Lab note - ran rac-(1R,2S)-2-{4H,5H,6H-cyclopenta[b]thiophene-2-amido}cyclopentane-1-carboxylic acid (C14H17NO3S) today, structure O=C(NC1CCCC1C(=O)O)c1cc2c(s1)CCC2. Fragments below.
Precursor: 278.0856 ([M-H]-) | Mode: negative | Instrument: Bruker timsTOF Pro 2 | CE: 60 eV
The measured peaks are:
(69.9889 : 66) / (120.0028 : 41) [C7H4S-] / (121.0126 : 191) [C7H5S-] / (122.0203 : 103) [C7H6S-] / (123.0276 : 999) [C7H7S-]
CCS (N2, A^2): 173.2
